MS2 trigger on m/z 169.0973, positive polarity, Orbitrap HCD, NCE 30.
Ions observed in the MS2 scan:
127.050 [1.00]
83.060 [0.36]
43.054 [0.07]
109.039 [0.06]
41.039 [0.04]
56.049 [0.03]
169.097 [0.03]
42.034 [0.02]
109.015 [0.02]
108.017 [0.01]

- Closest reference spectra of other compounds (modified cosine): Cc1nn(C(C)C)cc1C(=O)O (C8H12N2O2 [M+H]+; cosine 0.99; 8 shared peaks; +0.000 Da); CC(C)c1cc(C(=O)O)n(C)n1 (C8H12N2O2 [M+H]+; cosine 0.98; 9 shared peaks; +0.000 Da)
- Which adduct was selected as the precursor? [M+H]+
- Formulas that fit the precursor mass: C8H12N2O2 (+0.9 ppm)
- Molecular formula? C8H12N2O2
- Which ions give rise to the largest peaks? 127.050 C5H7N2O2+; 83.060 C4H7N2+; 43.054 C3H7+
- Which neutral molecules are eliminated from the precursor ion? C3H6 (propene) to 127.050
- Groups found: carboxylic acid, pyrazole
- Structure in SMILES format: CC(C)n1ncc(C(=O)O)c1C
